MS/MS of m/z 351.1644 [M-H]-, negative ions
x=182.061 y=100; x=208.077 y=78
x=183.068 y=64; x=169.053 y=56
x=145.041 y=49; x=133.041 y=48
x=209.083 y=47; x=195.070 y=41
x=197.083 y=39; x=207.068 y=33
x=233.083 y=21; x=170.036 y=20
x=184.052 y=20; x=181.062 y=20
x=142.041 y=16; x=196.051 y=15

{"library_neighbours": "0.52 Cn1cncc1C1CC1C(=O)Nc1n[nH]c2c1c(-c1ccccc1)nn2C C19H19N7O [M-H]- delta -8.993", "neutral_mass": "352.1711", "formula": "C17H22F2N4O2", "precursor_ion": "C17H21F2N4O2-", "fragments": "209.083 C12H9N4-; 197.083 C11H9N4-; 196.051 C11H6N3O-; 183.068 C10H7N4-; 142.041 C8H4N3-", "smiles": "CC1CN(c2nc3ccccc3nc2NCC(F)(F)CO)CC(C)O1", "name": "3-{[3-(2,6-dimethylmorpholin-4-yl)quinoxalin-2-yl]amino}-2,2-difluoropropan-1-ol", "instrument": "Bruker timsTOF Pro 2", "collision_energy": "60 eV", "ccs": "182.7"}
